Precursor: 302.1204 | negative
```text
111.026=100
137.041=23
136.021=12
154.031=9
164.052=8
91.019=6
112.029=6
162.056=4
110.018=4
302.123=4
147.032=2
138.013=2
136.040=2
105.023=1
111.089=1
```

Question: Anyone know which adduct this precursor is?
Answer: [M-H]-
Question: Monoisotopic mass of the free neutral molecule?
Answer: 303.1271
Question: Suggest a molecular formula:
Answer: C17H18FNO3
Question: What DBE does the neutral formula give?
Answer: 9
Question: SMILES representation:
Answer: CC(NC(=O)c1ccc(O)cc1F)C(O)Cc1ccccc1
Question: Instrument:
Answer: Bruker timsTOF Pro 2
Question: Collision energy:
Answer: 40 eV
Question: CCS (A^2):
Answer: 176.4
